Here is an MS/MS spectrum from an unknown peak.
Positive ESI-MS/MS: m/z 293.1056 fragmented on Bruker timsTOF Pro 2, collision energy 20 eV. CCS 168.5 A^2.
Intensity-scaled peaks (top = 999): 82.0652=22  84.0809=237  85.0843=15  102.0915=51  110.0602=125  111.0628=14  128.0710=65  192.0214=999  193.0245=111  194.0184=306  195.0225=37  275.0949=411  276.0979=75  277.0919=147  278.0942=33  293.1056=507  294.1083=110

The [M+H]+ assignment implies a neutral mass of 293.1056 - 1.0073 = 292.0983 Da.
Taking C15H17ClN2O2 from the 43 candidates at 10 ppm (+1.6 ppm error, RDBE 8).
Top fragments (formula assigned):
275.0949 C15H16ClN2O+, loss of water (H2O)
192.0214 C10H7ClNO+, loss of C5H11NO
128.0710 C6H10NO2+, loss of C9H8ClN
110.0602 C6H8NO+, loss of C9H10ClNO
84.0809 C5H10N+, loss of C10H8ClNO2
Everything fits Cc1[nH]c2ccc(Cl)cc2c1C(=O)N1CCC(C)(O)C1, a C15H17ClN2O2 molecule.
Chiral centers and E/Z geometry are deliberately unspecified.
